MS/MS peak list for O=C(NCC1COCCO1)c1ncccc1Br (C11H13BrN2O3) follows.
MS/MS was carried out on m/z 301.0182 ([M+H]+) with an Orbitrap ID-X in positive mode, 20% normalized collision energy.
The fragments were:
45.0336:7 57.0335:55 59.0492:3 99.0441:32 101.0597:42 145.0398:3 173.9551:2 181.9445:2 196.9709:9 200.9658:51 201.9498:29 212.9659:30 226.9813:2 238.9816:25 283.0080:13 301.0183:100
